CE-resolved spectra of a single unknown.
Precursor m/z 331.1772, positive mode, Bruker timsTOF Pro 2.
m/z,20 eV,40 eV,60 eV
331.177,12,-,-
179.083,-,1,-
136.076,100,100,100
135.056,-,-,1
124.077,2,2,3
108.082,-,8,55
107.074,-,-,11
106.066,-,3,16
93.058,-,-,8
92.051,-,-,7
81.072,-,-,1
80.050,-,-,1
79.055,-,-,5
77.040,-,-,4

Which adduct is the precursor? [M+H]+
Formula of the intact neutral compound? C17H22N4O3
Proposed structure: CC1OC(C)Cc2c(C(=O)NCc3ccc(C)n(C)c3=O)n[nH]c21
